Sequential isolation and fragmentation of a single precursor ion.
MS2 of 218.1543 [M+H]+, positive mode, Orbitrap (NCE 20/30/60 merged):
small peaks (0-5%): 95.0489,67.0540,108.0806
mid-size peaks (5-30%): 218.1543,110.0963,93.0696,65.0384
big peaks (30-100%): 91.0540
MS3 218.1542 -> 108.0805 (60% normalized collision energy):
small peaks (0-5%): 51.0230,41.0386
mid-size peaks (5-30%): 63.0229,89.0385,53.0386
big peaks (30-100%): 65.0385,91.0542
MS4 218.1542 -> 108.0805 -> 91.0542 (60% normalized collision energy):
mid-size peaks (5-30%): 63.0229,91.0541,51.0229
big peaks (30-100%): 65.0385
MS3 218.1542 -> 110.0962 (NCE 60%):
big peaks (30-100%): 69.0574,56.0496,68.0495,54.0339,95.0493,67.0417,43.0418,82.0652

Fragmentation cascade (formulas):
C14H20NO+ -(C7H10O)-> C7H10N+ -(H3N)-> C7H7+
C14H20NO+ -(C7H8O)-> C7H12N+
1. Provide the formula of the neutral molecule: C14H19NO
2. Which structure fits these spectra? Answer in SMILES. NC1C2CCCC2C1OCc1ccccc1
